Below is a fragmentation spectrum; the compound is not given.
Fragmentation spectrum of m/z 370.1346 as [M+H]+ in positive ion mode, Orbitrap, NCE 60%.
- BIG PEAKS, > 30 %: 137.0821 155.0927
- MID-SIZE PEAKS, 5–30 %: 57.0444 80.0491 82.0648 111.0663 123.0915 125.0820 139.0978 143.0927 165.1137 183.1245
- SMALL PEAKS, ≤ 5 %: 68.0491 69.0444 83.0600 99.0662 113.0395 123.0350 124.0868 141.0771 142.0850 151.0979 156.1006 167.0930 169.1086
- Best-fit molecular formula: C15H20FN5O3S
- Structure, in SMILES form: CC(O)c1nnc(N2CCN(S(=O)(=O)c3ccc(F)cc3)CC2)n1C
